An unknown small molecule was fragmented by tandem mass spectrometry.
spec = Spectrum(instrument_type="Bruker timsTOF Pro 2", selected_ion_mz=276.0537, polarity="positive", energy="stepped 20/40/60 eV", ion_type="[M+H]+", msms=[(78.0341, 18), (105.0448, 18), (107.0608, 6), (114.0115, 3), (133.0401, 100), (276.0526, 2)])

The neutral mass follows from [M+H]+ as 276.0537 - 1.0073 = 275.0464 Da.
Of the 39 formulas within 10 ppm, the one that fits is C13H10ClN3O2 (+1.0 ppm, RDBE 10).
Main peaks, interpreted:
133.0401 C7H5N2O+, loss of C6H6ClNO
107.0608 C6H7N2+, loss of C7H4ClNO2
105.0448 C6H5N2+, loss of C7H6ClNO2
78.0341 C5H4N+, loss of C8H7ClN2O2
These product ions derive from Cn1cc(C#N)cc1C(=O)Nc1ccc(Cl)cc1O, molecular formula C13H10ClN3O2.
